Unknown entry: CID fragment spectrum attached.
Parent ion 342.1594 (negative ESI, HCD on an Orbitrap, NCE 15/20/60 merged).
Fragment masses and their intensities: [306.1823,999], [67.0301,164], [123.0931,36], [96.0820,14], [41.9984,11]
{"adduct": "[M+Cl]-", "neutral_mass": "307.1896", "precursor_ion": "C16H25ClN3O3-", "fragments": "306.1823 C16H24N3O3-; 123.0931 C7H11N2-; 67.0301 C3H3N2-", "neutral_losses": "ClH (hydrogen chloride) to 306.1823", "formula": "C16H25N3O3", "rdbe": "6", "groups": "carboxylic acid, amide, pyrazole", "smiles": "CC(C)(C)n1cc(C(=O)NC2(C(=O)O)CCCCCC2)cn1"}
